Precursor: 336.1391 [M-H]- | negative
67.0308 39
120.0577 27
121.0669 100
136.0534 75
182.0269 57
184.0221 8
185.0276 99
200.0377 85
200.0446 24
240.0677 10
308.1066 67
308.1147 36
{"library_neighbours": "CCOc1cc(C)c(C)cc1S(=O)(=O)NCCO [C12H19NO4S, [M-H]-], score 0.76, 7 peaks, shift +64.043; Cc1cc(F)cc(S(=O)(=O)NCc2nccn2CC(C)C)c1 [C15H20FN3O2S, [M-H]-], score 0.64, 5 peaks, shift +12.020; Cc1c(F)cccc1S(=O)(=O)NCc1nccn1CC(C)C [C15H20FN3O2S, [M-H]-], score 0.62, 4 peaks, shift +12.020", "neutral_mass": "337.1460", "candidate_formulas": "C16H23N3O3S (+1.1 ppm), C19H19F4N (+3.0 ppm), C17H16FN7 (+3.7 ppm), C12H19N9OS (+9.0 ppm), C11H21F2N7OS (-9.7 ppm); 46 CHNOPSFCl formulas within 10 ppm", "formula": "C16H23N3O3S", "fragments": "308.1066 C14H18N3O3S-, 200.0377 C8H10NO3S-, 185.0276 C8H9O3S-, 182.0269 C8H8NO2S-, 121.0669 C8H9O-, 67.0308 C3H3N2-", "neutral_losses": "C2H4 (ethylene) to 308.1066", "smiles": "CCOc1cc(C)c(C)cc1S(=O)(=O)NCCCn1ccnc1", "instrument": "Bruker timsTOF Pro 2", "collision_energy": "40 eV", "ccs": "183.0"}
